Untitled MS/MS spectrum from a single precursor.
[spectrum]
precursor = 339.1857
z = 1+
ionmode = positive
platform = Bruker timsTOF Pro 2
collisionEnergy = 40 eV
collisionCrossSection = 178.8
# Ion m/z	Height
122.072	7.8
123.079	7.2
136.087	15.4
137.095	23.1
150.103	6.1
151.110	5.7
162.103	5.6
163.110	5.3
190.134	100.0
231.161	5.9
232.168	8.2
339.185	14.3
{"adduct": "[M+H]+", "neutral_mass": "338.1776", "precursor_ion": "C16H27N4O2S+", "fragments": "190.134 C11H16N3+, 136.087 C7H10N3+, 122.072 C6H8N3+", "formula": "C16H26N4O2S", "rdbe": "6", "groups": "sulfonamide, pyrimidine", "smiles": "Cc1cc(N2CCCC(N(C3CCC3)S(C)(=O)=O)CC2)ncn1"}
